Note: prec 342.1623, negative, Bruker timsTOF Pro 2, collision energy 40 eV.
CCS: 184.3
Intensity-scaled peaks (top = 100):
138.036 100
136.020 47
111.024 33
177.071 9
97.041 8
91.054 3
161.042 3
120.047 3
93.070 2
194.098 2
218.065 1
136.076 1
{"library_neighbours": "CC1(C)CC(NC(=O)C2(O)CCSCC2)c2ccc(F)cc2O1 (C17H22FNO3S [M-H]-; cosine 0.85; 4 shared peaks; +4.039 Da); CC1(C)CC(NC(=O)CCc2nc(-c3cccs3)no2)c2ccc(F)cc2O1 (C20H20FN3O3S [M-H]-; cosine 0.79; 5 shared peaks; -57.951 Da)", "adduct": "[M-H]-", "candidate_formulas": "C19H22FN3O2 (-0.1 ppm), C10H25N5O8 (-2.1 ppm), C14H23ClFN7 (+2.4 ppm), C9H23F2N9OS (-5.4 ppm); 42 CHNOPSFCl formulas within 10 ppm", "formula": "C19H22FN3O2", "rdbe": "10", "smiles": "C#CCCC1(CCC(=O)NC2CC(C)(C)Oc3cc(F)ccc32)N=N1"}
